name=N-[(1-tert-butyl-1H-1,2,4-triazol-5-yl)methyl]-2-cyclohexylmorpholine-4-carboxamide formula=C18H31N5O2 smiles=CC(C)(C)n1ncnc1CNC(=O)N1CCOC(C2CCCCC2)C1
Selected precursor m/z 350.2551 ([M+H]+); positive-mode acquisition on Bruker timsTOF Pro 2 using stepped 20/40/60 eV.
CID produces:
low abundance, below 5% | 67.055 [C5H7+] 70.030 [C3H4NO+] 83.087 [C6H11+] 88.077 [C4H10NO+] 114.056 [C5H8NO2+]
less abundant, 5-30% | 74.061 [C3H8NO+] 82.041 [C3H4N3+] 109.102 [C8H13+] 181.109 [C8H13N4O+] 196.134 [C11H18NO2+] 350.256 [C18H32N5O2+]
abundant, above 30% of base peak | 125.046 [C4H5N4O+] 170.155 [C10H20NO+] 294.193 [C14H24N5O2+]
Collision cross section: 196.0
